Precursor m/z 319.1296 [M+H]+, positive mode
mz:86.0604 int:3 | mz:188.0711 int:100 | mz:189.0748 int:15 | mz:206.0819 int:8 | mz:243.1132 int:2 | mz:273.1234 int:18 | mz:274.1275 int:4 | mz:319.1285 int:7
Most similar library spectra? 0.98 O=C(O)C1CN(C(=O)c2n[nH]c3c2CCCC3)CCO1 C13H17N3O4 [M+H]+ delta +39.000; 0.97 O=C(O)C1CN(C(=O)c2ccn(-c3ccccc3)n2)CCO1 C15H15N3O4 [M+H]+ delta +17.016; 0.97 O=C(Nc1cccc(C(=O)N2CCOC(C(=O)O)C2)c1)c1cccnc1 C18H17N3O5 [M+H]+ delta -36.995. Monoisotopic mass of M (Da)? 318.1216. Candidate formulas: C16H18N2O5 (+2.4 ppm), C16H18F4O2 (-6.2 ppm), C12H24ClFO6 (-7.0 ppm), C9H18F4N6S (-8.3 ppm), C8H21Cl2FN8 (-8.5 ppm); 55 CHNOPSFCl formulas within 10 ppm. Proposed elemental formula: C16H18N2O5. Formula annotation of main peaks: 273.1234 C15H17N2O3+, 206.0819 C11H12NO3+, 188.0711 C11H10NO2+. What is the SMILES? O=C(NC1CCOC1C(=O)O)c1cccc(N2CCCC2=O)c1. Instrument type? Bruker timsTOF Pro 2. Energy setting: 20 eV. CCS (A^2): 173.2.
